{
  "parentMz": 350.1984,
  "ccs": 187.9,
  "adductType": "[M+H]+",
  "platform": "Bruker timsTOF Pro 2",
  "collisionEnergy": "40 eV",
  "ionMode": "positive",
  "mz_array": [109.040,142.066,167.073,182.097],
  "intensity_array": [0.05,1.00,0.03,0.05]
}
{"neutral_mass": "349.1903", "formula": "C20H23N5O", "fragments": "182.097 C13H12N+, 142.066 C10H8N+, 109.040 C5H5N2O+", "rdbe": "12", "smiles": "Cn1cc(C(=O)NC2CCN(Cc3cccc4cccnc34)CC2)cn1", "name": "1-methyl-N-{1-[(quinolin-8-yl)methyl]piperidin-4-yl}-1H-pyrazole-4-carboxamide"}
